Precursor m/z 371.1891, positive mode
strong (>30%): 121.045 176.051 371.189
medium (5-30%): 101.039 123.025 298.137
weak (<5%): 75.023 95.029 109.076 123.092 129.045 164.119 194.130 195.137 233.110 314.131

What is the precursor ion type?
[M+H]+
Deduce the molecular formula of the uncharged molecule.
C20H23FN4O2
Which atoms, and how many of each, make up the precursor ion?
C20H24FN4O2+
Annotated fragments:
298.137 C17H17FN3O+, 176.051 C10H7FNO+
Elucidated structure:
c1cc(F)ccc1-c1cnc(Cn2nc(C)c(C3COCCN3C)c2C)o1
Best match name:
3-(1-{[5-(4-fluorophenyl)-1,3-oxazol-2-yl]methyl}-3,5-dimethyl-1H-pyrazol-4-yl)-4-methylmorpholine
MS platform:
Bruker timsTOF Pro 2
Energy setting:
20/40/60 eV combined
